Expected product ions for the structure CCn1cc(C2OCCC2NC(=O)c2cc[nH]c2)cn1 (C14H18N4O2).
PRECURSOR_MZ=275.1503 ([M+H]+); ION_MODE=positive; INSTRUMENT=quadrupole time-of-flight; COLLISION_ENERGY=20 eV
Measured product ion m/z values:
94.0294	18	C5H4NO+
152.1192	3	C8H14N3+
164.1189	18	C9H14N3+
165.1029	2	C9H13N2O+
179.0825	4	C9H11N2O2+
182.1294	100	C9H16N3O+
Collision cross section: 166.7
